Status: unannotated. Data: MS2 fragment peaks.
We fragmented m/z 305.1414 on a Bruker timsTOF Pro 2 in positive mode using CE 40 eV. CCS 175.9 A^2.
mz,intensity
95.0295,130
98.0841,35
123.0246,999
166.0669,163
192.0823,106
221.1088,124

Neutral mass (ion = [M+H]+): 305.1414 - 1.0073 = 304.1341 Da.
Of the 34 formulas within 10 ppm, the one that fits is C15H17FN4O2 (+1.9 ppm, RDBE 9).
Here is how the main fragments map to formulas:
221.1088 C12H14FN2O+, loss of C3H4N2O
192.0823 C11H11FNO+, loss of C4H7N3O
166.0669 C9H9FNO+, loss of C6H9N3O
123.0246 C7H4FO+, loss of C8H14N4O
98.0841 C5H10N2+, loss of C10H8FN2O2
95.0295 C6H4F+, loss of C9H14N4O2
Q: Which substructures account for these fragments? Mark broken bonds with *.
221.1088 *CN1CCN(C(=O)c2cccc(F)c2)CC1
192.0823 *CCN(CC*)C(=O)c1cccc(F)c1
123.0246 *C(=O)c1cccc(F)c1
98.0841 *CN1CCN(*)CC1
Correct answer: Cc1noc(CN2CCN(C(=O)c3cccc(F)c3)CC2)n1 with formula C15H17FN4O2
